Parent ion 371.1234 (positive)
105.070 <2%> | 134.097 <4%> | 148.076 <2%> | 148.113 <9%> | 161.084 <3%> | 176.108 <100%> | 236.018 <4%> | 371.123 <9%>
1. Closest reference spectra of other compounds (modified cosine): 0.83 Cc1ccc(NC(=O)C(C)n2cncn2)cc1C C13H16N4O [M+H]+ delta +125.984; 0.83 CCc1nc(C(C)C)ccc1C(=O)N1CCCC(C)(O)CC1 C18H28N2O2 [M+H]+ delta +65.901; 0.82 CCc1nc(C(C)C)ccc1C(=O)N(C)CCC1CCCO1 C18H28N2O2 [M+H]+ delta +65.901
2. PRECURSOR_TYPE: [M+H]+
3. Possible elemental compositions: C15H15ClN10 (-2.3 ppm), C20H19FN2O2S (+2.7 ppm), C17H15FN6O3 (-7.7 ppm), C14H24FO8P (-8.5 ppm); 123 CHNOPSFCl formulas within 10 ppm
4. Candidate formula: C20H19FN2O2S
5. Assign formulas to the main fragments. 236.018 C11H7FNO2S+; 134.097 C9H12N+
6. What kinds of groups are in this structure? amide, benzene ring, thiazole, aryl fluoride
7. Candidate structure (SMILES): CCN(C(=O)Cn1c(-c2ccccc2F)csc1=O)c1ccccc1C
8. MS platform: Bruker timsTOF Pro 2
9. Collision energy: 20 eV
10. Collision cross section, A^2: 186.3
